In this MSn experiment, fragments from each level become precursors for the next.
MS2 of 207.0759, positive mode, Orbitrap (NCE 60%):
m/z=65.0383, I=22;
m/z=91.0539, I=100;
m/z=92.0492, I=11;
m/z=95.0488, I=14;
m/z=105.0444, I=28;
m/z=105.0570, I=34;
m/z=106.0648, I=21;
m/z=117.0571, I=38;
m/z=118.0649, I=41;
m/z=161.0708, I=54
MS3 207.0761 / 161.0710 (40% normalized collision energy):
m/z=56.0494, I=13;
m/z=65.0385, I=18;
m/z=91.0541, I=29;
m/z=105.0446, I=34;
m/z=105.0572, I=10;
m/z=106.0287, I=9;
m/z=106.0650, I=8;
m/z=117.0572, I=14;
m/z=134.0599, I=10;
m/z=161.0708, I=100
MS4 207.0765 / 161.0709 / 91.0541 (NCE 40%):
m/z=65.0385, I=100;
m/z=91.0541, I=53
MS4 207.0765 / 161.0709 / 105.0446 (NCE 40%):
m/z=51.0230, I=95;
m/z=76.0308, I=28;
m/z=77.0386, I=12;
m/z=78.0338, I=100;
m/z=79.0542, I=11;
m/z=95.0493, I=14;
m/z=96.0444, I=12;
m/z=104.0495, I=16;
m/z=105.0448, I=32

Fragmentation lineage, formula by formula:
C10H11N2O3+, minus CH2O2 gives C9H9N2O+, minus C3H4O gives C6H5N2+
1. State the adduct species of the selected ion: [M+H]+
2. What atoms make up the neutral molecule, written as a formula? C10H10N2O3
3. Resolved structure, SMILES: O=C(O)c1cccc(N2CCNC2=O)c1
